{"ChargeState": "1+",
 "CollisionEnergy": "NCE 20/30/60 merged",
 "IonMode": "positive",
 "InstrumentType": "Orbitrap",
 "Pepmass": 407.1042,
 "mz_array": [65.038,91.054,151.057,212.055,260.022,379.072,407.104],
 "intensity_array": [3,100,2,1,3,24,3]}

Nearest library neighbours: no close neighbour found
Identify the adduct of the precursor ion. [M+H]+
Possible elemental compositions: C12H24FN2O8PS (-1.4 ppm), C20H17F3N2O2S (+1.6 ppm), C10H18F4N8OS2 (-2.9 ppm), C23H16F2N2OS (+4.4 ppm), C11H23N2O12P (-4.8 ppm); 107 CHNOPSFCl formulas within 5 ppm
What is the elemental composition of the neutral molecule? C20H17F3N2O2S
What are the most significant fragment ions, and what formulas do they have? 379.072 C18H14F3N2O2S+, 260.022 C10H7F3N2OS+, 91.054 C7H7+, 65.038 C5H5+
Predicted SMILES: [S+]([O-])(CC)c1nc(-c2cccc(OCc3ccccc3)c2)cc(C(F)(F)F)n1
Record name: BETP
